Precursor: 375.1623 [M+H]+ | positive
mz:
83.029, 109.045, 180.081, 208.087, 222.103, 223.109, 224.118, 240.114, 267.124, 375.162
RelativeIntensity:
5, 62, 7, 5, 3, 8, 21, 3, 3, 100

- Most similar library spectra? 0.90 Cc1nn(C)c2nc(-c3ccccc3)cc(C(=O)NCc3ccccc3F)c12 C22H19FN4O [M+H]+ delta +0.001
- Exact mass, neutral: 374.1543
- Top-ranked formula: C22H19FN4O
- Note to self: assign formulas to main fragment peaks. 267.124 C15H15N4O+, 224.118 C14H14N3+, 208.087 C13H10N3+, 109.045 C7H6F+
- What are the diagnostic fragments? 109.045 = fluorobenzyl
- Translate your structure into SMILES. Cc1nn(C)c2nc(-c3ccccc3)cc(C(=O)NCc3ccc(F)cc3)c12
- Which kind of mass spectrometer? Bruker timsTOF Pro 2
- CE: stepped 20/40/60 eV
- CCS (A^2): 196.1
